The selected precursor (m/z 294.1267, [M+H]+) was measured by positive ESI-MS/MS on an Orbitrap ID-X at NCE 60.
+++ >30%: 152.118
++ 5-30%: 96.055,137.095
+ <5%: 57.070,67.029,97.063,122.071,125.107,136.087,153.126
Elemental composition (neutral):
C14H19N3O2S
Top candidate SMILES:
Cn1nc(C(C)(C)C)cc1NS(=O)(=O)c1ccccc1
